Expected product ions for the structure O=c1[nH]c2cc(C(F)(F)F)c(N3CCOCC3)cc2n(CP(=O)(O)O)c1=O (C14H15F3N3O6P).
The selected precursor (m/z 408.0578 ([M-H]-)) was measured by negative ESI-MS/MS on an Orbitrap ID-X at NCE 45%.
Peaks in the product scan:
390.0455 15 C14H12F3N3O5P-
362.0506 16 C13H12F3N3O4P-
314.0746 20 C13H11F3N3O3-
286.0799 10 C12H11F3N3O2-
92.9746 4 CH2O3P-
78.9589 4 O3P-
62.9639 100 O2P-
